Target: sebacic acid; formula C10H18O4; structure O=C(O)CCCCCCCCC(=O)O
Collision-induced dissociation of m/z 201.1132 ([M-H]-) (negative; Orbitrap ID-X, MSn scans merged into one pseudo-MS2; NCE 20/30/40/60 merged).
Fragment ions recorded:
DOMINANT: m/z 139.1125 [C9H15O-], 201.1124 [C10H17O4-], 183.1019 [C10H15O3-]
INTERMEDIATE: m/z 57.0343 [C3H5O-], 111.0813 [C7H11O-]
MINOR: m/z 137.0970 [C9H13O-], 157.1231 [C9H17O2-], 83.0501 [C5H7O-]
